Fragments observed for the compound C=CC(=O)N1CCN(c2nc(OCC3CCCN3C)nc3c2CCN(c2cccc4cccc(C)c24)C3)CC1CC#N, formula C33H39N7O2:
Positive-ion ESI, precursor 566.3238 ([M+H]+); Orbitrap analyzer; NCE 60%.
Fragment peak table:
strong (>30%): 98.096 [C6H12N+]
medium (5-30%): 70.065 [C4H8N+]
